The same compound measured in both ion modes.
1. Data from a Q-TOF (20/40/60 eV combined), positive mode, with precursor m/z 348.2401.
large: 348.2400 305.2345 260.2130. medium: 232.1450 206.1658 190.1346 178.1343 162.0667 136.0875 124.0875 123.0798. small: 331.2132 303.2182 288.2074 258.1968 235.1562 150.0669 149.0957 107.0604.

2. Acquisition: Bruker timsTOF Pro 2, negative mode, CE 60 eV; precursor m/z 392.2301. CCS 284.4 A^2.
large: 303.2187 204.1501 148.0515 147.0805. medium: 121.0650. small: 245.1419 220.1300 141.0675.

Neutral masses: 347.2328 from 348.2401 as [M+H]+; 347.2319 from 392.2301 as [M+HCOO]-.
Q: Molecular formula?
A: C18H29N5O2
Q: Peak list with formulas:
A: from the [M+HCOO]- precursor, 303.2187 C17H27N4O-; 204.1501 C12H18N3-; 148.0515 C7H6N3O-
Q: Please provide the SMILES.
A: CCCC(NC(N)=O)C(=O)Nc1cnc(N2CCCCC2C)c(C)c1
